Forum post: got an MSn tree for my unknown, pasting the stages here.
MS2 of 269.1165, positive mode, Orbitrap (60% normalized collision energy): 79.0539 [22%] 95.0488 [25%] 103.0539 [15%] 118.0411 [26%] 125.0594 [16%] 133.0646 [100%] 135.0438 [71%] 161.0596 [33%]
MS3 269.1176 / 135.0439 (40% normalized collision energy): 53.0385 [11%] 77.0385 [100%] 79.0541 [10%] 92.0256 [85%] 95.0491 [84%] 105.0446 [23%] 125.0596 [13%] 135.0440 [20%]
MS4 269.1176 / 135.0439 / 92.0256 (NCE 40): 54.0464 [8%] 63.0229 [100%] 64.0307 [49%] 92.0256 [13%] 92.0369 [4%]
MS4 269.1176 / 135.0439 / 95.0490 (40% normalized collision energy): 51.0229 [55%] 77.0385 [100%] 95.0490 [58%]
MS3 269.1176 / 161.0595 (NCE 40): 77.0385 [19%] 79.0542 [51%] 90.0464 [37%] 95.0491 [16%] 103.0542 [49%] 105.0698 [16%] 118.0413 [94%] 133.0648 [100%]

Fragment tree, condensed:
C17H17O3+, minus C9H10O gives C8H7O2+, minus C2H3O gives C6H4O+
C17H17O3+, minus C9H10O gives C8H7O2+, minus C2O gives C6H7O+
C17H17O3+, minus C7H8O gives C10H9O2+
Adduct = [M+H]+
Formula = C17H16O3
Smiles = COc1ccc(C=CC(=O)c2ccc(OC)cc2)cc1
Name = 4,4'-Dimethoxychalcone
